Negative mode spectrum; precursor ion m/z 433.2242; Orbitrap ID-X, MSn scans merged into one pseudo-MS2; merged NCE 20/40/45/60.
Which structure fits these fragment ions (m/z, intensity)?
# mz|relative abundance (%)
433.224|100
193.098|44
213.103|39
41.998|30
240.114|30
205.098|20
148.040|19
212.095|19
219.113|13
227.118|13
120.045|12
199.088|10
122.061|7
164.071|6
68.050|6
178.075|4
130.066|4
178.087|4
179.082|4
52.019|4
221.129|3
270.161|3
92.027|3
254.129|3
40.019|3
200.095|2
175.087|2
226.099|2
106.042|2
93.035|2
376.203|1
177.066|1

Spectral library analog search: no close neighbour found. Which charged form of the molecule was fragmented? [M-H]-. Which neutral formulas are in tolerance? C25H30N4O3 (-0.7 ppm), C17H34N6O5S (+0.8 ppm), C18H27FN10O2 (+2.8 ppm); 54 CHNOPSFCl formulas within 5 ppm. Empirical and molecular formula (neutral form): C25H30N4O3. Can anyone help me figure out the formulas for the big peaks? 240.114 C14H14N3O-, 213.103 C13H13N2O-, 205.098 C11H13N2O2-, 193.098 C10H13N2O2-, 41.998 CNO-. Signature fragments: 41.998 = cyanate. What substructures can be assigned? amide; lactam; methoxy; tertiary amine; benzene ring; piperidine. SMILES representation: COc1cccc(CNC(=O)CN2CCC3(CC2)N=C(c2ccc(C)c(C)c2)C(=O)N3)c1.
